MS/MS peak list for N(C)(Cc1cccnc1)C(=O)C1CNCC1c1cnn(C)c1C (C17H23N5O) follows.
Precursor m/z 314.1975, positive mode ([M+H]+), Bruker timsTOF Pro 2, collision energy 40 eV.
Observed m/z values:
109.077 ... 100 <C6H9N2+>;
150.103 ... 54 <C8H12N3+>;
123.092 ... 49 <C7H11N2+>;
138.103 ... 47 <C7H12N3+>;
94.066 ... 38 <C6H8N+>;
92.050 ... 29 <C6H6N+>;
163.087 ... 25 <C9H11N2O+>;
135.092 ... 20 <C8H11N2+>;
121.076 ... 16 <C7H9N2+>;
192.114 ... 14 <C10H14N3O+>;
96.045 ... 6 <C5H6NO+>;
285.170 ... 6 <C16H21N4O+>;
133.076 ... 4 <C8H9N2+>;
147.092 ... 4 <C9H11N2+>;
80.050 ... 4 <C5H6N+>
